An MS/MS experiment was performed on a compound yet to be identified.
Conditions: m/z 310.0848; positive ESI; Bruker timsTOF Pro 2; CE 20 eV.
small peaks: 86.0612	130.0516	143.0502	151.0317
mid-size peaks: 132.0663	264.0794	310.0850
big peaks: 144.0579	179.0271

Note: [M+H]+ assumed; M = 310.0848 - 1.0073 = 309.0775 Da.
A 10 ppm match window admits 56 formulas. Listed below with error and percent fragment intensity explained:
C9H19F3NO3PS 0.0 ppm, 99%
C15H16ClNO4 +2.4 ppm, 100%
C13H15N3O4S -2.6 ppm, 100%
C14H16NO5P +3.0 ppm, 100%
C13H12FN3O5 +4.6 ppm, 100%
Spectrum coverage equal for C15H16ClNO4 and C13H15N3O4S. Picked C15H16ClNO4, +2.4 ppm, RDBE 8.
Main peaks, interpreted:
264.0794 C14H15ClNO2+, loss of formic acid (or H2O + CO) (CH2O2)
179.0271 C10H8ClO+, loss of C5H9NO3
132.0663 C5H10NO3+, loss of C10H7ClO
86.0612 C4H8NO+, loss of C11H9ClO3
Structure: O=C(O)C1CN(C(=O)C2CC2c2ccccc2Cl)CCO1 (C15H16ClNO4).
